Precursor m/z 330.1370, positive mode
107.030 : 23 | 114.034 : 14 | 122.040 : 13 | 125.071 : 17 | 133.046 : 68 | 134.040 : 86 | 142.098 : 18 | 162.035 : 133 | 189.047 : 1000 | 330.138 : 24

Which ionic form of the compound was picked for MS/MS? [M+H]+. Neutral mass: 329.1288. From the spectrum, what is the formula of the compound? C16H16FN5O2. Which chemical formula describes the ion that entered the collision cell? C16H17FN5O2+. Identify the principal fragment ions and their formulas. 189.047 C10H6FN2O+. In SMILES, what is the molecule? Cc1noc(CCCNC(=O)c2c[nH]nc2-c2ccccc2F)n1. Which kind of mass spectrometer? Bruker timsTOF Pro 2. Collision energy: stepped 20/40/60 eV. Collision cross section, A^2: 175.6.
